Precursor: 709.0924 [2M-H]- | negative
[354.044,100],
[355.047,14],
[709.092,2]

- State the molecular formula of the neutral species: C13H13F4NO4S
- Instrument: Bruker timsTOF Pro 2
- Which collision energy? 20 eV
- CCS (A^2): 229.0
